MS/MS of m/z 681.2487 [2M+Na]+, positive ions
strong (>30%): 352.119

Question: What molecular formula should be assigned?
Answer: C16H16FN5O2
Question: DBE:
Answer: 11
Question: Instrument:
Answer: Bruker timsTOF Pro 2
Question: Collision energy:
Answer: 60 eV
Question: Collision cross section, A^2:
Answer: 248.6
